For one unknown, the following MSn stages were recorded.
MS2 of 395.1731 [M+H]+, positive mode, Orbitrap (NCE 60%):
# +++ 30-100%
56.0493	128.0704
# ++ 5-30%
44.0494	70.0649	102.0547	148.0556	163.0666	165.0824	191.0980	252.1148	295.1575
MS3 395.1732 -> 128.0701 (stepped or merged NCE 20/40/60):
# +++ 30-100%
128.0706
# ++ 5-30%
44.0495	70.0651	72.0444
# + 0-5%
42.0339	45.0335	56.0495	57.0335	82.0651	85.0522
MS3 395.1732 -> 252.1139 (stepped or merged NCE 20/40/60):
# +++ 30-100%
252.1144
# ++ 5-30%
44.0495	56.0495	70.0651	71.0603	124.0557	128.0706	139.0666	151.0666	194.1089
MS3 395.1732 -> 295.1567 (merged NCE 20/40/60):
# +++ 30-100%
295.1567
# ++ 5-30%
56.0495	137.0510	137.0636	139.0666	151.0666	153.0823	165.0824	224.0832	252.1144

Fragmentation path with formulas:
C18H24FN4O5+ -(C12H14FN3O3)-> C6H10NO2+
C18H24FN4O5+ -(C6H9NO3)-> C12H15FN3O2+
C18H24FN4O5+ -(C4H4O3)-> C14H20FN4O2+
1. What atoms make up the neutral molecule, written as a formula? C18H23FN4O5
2. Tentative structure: C1CN(C(=O)CO)CCN1c1ccc(N2CC(CNC(C)=O)OC2=O)cc1F
3. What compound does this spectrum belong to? Eperezolid
